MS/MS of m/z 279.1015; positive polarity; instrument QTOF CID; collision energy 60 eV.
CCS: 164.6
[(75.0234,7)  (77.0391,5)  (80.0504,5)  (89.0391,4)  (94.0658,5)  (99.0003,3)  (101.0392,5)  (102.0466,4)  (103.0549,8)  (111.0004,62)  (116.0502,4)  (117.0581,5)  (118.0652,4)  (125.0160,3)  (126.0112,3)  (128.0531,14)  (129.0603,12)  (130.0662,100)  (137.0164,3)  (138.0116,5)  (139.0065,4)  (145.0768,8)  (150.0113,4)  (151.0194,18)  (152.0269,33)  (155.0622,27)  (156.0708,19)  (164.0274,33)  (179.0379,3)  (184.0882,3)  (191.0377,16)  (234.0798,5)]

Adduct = [M+H]+
Candidate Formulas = C10H18N2O5S (+2.1 ppm), C13H15ClN4O (+2.8 ppm), C12H16F2O5 (-8.5 ppm); 34 CHNOPSFCl formulas within 10 ppm
Formula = C13H15ClN4O
Precursor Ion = C13H16ClN4O+
Fragments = 234.0798 C12H13ClN3+; 191.0377 C10H8ClN2+; 111.0004 C6H4Cl+; 77.0391 C6H5+; 75.0234 C6H3+
Rdbe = 8
Smiles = Cc1cc(NC(C)C(N)=O)nn1-c1cccc(Cl)c1
Name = 2-{[1-(3-chlorophenyl)-5-methyl-1H-pyrazol-3-yl]amino}propanamide
